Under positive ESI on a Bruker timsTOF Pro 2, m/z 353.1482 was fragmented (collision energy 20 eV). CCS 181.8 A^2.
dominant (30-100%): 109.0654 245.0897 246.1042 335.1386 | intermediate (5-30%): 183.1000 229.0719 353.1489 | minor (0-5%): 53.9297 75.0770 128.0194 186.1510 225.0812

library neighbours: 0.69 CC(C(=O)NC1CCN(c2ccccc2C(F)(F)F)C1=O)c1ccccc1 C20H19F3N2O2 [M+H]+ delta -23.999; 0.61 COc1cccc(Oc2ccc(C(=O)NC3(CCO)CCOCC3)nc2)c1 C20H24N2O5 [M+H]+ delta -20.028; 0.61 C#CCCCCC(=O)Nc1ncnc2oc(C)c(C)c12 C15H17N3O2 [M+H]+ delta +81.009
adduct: [M+H-H2O]+
candidate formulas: C15H31ClN2O2S2 (-0.2 ppm), C18H21F3N2O3 (+2.9 ppm), C13H24F2N4O4S (+7.7 ppm), C13H20ClFN10 (-8.1 ppm); 85 CHNOPSFCl formulas within 10 ppm
formula: C18H21F3N2O3
smiles: c1(C(F)(F)F)ccccc1N1CCC(NC(=O)CC2(O)CCCC2)C1=O
